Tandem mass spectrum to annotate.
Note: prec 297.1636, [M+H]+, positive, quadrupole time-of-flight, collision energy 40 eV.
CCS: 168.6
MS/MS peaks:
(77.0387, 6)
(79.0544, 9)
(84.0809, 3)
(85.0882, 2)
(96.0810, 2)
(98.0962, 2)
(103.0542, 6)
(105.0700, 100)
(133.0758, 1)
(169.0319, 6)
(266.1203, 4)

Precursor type [M+H]+; M(neutral) = 297.1636 - 1.0073 = 296.1563 Da.
24 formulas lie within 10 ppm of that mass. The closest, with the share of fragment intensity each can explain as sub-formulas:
C23H20 -0.6 ppm, 86%
C13H18F2N6 +0.8 ppm, 100%
C15H24N2O2S +1.6 ppm, 100%
C15H21FN2O3 +9.1 ppm, 93%
Fragment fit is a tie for C15H24N2O2S and C13H18F2N6. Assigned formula C15H24N2O2S (+1.6 ppm, RDBE 5).
What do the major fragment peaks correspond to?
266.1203 C14H20NO2S+, loss of methylamine (CH5N)
169.0319 C8H9O2S+, loss of C7H16N2
105.0700 C8H9+, loss of C7H16N2O2S
103.0542 C8H7+, loss of C7H18N2O2S
79.0544 C6H7+, loss of C9H18N2O2S
77.0387 C6H5+, loss of C9H20N2O2S; phenyl
Fragment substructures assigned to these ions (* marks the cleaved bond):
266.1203 *CC1CCN(S(=O)(=O)c2ccc(C)cc2C)CC1
169.0319 *S(=O)(=O)c1ccc(C)cc1C
105.0700 *c1ccc(C)cc1C
103.0542 *c1ccc(C)cc1C
We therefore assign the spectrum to CNCC1CCN(S(=O)(=O)c2ccc(C)cc2C)CC1, a compound of formula C15H24N2O2S.
